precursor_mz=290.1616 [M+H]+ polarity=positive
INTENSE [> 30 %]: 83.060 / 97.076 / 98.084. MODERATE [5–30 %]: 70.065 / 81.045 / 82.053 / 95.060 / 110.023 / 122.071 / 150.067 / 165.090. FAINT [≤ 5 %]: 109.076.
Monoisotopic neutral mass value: 289.1539. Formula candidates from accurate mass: C14H19N5O2 (+1.6 ppm), C11H20FN5O3 (-2.4 ppm), C9H19F4N5O (+6.1 ppm), C8H21F2N5O4 (-6.4 ppm); 11 CHNOPSFCl formulas within 10 ppm. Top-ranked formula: C14H19N5O2. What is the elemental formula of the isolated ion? C14H20N5O2+. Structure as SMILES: n1ccn(C)c1C1CN(C(=O)c2cc(C)on2)CCN1C. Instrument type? Bruker timsTOF Pro 2. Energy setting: 60 eV. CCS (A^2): 162.7.
